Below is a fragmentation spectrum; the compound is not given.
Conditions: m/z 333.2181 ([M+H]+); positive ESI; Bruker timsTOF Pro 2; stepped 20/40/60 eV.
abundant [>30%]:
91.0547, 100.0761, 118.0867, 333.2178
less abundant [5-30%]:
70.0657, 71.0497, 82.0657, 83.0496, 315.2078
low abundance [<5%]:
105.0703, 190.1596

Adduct [M+H]+ -> M = 333.2181 - 1.0073 = 332.2108 Da
Considering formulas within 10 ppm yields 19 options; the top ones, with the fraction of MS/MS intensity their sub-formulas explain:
C16H29FN2O4 -0.9 ppm, 80%
C19H28N2O3 +2.5 ppm, 100%
C13H29N6O2P +5.6 ppm, 96%
C12H25FN8O2 +7.1 ppm, 96%
Selected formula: C19H28N2O3 (error +2.5 ppm, RDBE 7).
Product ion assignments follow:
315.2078 C19H27N2O2+, loss of water (H2O)
118.0867 C5H12NO2+, loss of C14H17NO
100.0761 C5H10NO+, loss of C14H19NO2
91.0547 C7H7+, loss of C12H22N2O3; benzyl/tropylium
83.0496 C5H7O+, loss of C14H22N2O2
82.0657 C5H8N+, loss of C14H21NO3
70.0657 C4H8N+, loss of C15H21NO3
These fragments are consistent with 1-[(1-benzylcyclopentyl)methyl]-3-[(3-hydroxyoxolan-3-yl)methyl]urea, C19H28N2O3 (O=C(NCC1(O)CCOC1)NCC1(Cc2ccccc2)CCCC1).
